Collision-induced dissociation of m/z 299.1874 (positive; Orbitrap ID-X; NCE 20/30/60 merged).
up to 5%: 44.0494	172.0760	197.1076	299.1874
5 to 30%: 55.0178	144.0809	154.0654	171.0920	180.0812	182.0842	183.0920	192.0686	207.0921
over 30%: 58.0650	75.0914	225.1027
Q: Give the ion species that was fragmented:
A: [M+H]+
Q: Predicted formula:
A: C17H22N4O
Q: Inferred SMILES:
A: [nH]1cc(CN(C)CCN)c(-c2cccc(NC(=O)C=C)c2)c1
